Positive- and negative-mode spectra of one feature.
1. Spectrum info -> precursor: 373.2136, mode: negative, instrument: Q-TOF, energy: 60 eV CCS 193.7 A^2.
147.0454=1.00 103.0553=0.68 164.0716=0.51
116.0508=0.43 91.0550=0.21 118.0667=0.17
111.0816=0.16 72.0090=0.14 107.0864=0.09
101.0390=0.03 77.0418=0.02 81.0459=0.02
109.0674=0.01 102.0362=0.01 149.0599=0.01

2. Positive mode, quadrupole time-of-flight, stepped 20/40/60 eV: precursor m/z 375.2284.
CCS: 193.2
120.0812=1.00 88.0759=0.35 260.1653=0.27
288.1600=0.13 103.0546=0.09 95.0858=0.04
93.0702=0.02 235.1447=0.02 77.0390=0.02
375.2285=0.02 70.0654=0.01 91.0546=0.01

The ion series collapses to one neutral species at 374.2209 from 373.2136 as [M-H]-; 374.2211 from 375.2284 as [M+H]+.
- Based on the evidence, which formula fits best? C21H30N2O4
- Annotate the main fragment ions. from the [M-H]- precursor, 118.0667 C8H8N-; 116.0508 C8H6N-; 111.0816 C7H11O-; 103.0553 C8H7-; 91.0550 C7H7-
- SMILES: C1CCCCC1C(O)C(=O)NC(Cc1ccccc1)C(=O)N1CCOCC1
